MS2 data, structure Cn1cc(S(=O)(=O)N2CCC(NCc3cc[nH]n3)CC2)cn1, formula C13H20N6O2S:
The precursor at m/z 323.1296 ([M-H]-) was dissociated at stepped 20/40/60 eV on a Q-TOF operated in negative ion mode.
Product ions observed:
>30%:
243.0924 [C9H15N4O2S-]	323.1304 [C13H19N6O2S-]
5-30%:
81.0465 [C4H5N2-]	145.0074 [C4H5N2O2S-]	150.1031 [C8H12N3-]	160.0183 [C4H6N3O2S-]
<5%:
77.9660 [NO2S-]	172.0181 [C5H6N3O2S-]	179.1301 [C9H15N4-]
CCS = 166.6
